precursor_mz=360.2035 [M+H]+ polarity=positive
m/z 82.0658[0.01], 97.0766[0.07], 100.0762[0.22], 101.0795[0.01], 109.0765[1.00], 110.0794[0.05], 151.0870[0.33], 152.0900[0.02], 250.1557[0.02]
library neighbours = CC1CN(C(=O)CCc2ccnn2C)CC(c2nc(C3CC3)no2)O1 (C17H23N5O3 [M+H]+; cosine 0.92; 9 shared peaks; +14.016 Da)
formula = C18H25N5O3
diagnostic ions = 100.0762 = methylene-morpholinium
groups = amide; morpholine; pyrazole
smiles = Cc1c(CCC(=O)N2CCOC(C)C2c2nc(C3CC3)no2)cnn1C
instrument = Bruker timsTOF Pro 2
collision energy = 40 eV
ccs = 183.3
